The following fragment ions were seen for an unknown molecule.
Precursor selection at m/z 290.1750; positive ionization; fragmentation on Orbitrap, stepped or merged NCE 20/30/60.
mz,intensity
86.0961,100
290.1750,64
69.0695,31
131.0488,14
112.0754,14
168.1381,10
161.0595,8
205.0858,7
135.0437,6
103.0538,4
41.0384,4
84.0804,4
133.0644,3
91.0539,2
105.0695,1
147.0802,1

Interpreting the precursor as [M+H]+ gives M = 290.1750 - 1.0073, i.e. 289.1677 Da.
Within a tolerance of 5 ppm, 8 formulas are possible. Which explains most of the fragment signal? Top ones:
C17H23NO3 -0.2 ppm, 100%
C10H23N7OS -2.6 ppm, 87%
C12H24ClN5O +2.7 ppm, 84%
C11H24N5O2P +3.3 ppm, 79%
C14H24FNO4 -4.2 ppm, 78%
Peak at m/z 135.0437: consistent with C8H7O2+ from C17H23NO3, impossible for C10H23N7OS.
The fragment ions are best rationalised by C17H23NO3 (delta -0.2 ppm, RDBE 7).
Fragment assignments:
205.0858 C12H13O3+, loss of piperidine (C5H11N)
168.1381 C10H18NO+, loss of C7H6O2
161.0595 C10H9O2+, loss of C7H15NO
135.0437 C8H7O2+, loss of C9H17NO; methylenedioxybenzyl or methoxybenzoyl
131.0488 C9H7O+, loss of C8H17NO2
112.0754 C6H10NO+, loss of C11H14O2
103.0538 C8H7+, loss of C9H17NO3
86.0961 C5H12N+, loss of C12H12O3
69.0695 C5H9+, loss of C12H15NO3
Assign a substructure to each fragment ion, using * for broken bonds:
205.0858 *C(=O)CCCCc1ccc2c(c1)OCO2
168.1381 *CCCCC(=O)N1CCCCC1
161.0595 *CCCc1ccc2c(c1)OCO2
135.0437 *Cc1ccc2c(c1)OCO2
The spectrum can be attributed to Tetrahydropiperine, C17H23NO3, O=C(CCCCc1ccc2c(c1)OCO2)N1CCCCC1.
Which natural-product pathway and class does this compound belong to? Alkaloids > Lysine alkaloids > Piperidine alkaloids
